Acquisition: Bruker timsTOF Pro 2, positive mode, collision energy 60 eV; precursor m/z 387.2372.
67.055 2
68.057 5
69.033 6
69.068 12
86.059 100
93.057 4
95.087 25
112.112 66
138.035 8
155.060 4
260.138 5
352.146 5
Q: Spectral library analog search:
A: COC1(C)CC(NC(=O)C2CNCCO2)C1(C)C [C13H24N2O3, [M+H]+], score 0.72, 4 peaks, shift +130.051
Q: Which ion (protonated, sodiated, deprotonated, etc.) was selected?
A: [M+Na]+
Q: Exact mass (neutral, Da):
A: 364.2474
Q: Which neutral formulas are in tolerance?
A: C19H32N4O3 (+1.5 ppm), C17H37N2O4P (-3.1 ppm), C14H30F2N8O (-8.5 ppm), C24H32N2O (-9.6 ppm); 20 CHNOPSFCl formulas within 10 ppm
Q: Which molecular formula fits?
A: C19H32N4O3
Q: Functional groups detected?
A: amide
Q: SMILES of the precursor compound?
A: CC(C)(C)C(=O)NCCCC(=O)NC1(c2noc(C)n2)CCCCCC1
